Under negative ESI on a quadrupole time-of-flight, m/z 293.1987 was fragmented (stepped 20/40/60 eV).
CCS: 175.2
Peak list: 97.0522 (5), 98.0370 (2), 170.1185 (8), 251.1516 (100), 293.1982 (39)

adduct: [M-H]-
neutral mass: 294.2056
candidate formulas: C15H26N4O2 (+1.4 ppm), C12H27FN4O3 (-2.5 ppm), C10H27ClN8 (+4.3 ppm), C14H31ClN2O2 (-4.9 ppm); 9 CHNOPSFCl formulas within 10 ppm
formula: C15H26N4O2
fragments: 251.1516 C12H19N4O2-; 170.1185 C9H16NO2-; 97.0522 C3H5N4-
smiles: CC(C)C1OCCCC1C(=O)NCc1nncn1C(C)C
name: 2-(propan-2-yl)-N-{[4-(propan-2-yl)-4H-1,2,4-triazol-3-yl]methyl}oxane-3-carboxamide
